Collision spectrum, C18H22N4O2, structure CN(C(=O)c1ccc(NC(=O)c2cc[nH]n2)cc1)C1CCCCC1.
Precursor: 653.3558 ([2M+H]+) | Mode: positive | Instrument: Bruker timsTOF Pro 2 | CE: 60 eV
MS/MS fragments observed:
151.0875 (100, C8H11N2O+), 214.0617 (65, C11H8N3O2+), 245.1040 (62, C12H13N4O2+), 327.1813 (52, C18H23N4O2+), 95.0245 (32, C4H3N2O+), 133.0768 (26, C8H9N2+), 120.0454 (24, C7H6NO+), 233.1654 (17, C14H21N2O+)
